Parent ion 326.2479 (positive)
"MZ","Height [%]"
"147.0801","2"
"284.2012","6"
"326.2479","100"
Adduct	[M+H]+
Formula	C22H31NO
Fragments	284.2012 C19H26NO+
Neutral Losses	C3H6 (propene) to 284.2012
Class	Benzene and substituted derivatives / Diphenylmethanes
Smiles	Cc1ccc(O)c(C(CCN(C(C)C)C(C)C)c2ccccc2)c1
Name	tolterodine
Instrument	Orbitrap ID-X
Collision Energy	NCE 20%
